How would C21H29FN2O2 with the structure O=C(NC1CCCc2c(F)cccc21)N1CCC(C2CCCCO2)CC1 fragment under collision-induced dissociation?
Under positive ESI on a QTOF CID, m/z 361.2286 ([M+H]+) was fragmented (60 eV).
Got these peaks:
79.055:5 81.071:10 109.046:100 110.097:9 128.108:5 129.071:10 133.046:5 134.053:18 147.061:10 149.077:97 152.144:7 170.155:41
Collision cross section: 191.4
